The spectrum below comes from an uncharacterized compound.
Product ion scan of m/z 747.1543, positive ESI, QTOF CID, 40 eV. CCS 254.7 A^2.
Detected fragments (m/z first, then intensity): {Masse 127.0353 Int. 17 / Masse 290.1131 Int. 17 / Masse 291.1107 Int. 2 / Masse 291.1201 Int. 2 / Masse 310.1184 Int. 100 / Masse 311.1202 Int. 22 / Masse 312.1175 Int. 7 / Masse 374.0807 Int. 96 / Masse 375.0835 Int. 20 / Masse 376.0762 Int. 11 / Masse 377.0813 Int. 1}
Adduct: [2M+H]+. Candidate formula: C15H17F2N3O2S2. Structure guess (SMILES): O=S(=O)(Cc1ccc(F)cc1F)Nc1nnc(CC2CCCC2)s1.
